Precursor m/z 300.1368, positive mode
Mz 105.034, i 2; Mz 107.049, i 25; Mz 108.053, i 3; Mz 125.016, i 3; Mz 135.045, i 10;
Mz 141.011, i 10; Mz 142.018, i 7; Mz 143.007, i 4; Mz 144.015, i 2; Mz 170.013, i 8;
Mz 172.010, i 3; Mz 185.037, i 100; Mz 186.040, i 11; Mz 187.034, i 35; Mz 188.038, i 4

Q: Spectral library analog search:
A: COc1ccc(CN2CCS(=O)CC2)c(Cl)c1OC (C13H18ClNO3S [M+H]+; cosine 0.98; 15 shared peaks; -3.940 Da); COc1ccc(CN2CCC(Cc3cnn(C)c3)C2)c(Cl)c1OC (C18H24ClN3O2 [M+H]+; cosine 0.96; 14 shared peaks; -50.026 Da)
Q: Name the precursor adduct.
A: [M+H]+
Q: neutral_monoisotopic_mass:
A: 299.1288
Q: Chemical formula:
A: C15H22ClNO3
Q: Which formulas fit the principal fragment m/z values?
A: 185.037 C9H10ClO2+, 170.013 C8H7ClO2+, 142.018 C7H7ClO+, 141.011 C7H6ClO+, 135.045 C8H7O2+, 107.049 C7H7O+
Q: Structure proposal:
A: COc1ccc(CNC2CCC(O)CC2)c(Cl)c1OC
Q: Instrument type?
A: Bruker timsTOF Pro 2
Q: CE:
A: 40 eV
Q: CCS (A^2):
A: 172.2
